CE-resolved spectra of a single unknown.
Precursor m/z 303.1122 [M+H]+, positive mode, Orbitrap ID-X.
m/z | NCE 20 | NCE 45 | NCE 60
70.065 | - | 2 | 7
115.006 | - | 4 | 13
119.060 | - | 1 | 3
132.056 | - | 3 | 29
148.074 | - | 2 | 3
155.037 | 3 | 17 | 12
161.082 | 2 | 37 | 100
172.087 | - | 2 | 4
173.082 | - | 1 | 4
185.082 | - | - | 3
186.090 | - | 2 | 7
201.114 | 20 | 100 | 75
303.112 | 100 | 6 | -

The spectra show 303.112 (C14H16ClN6+) as the strongest signal at low energy, with 161.082 (C8H9N4+) taking its place at high energy.
formula: C14H15ClN6
smiles: Cn1ccc2c(N3CC(Cn4cc(Cl)cn4)C3)ncnc21
name: 4-chloro-1-[(1-{7-methyl-7H-pyrrolo[2,3-d]pyrimidin-4-yl}azetidin-3-yl)methyl]-1H-pyrazole
